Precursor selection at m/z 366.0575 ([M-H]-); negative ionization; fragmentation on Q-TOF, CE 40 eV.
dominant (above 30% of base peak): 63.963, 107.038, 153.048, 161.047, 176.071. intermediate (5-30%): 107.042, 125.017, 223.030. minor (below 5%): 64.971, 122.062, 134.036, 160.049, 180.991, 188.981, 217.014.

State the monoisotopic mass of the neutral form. 367.0645
Empirical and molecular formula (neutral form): C17H18ClNO4S
What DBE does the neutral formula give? 9
Proposed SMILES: O(C)c1ccccc1NC(=O)C(C)S(=O)(=O)Cc1cccc(Cl)c1
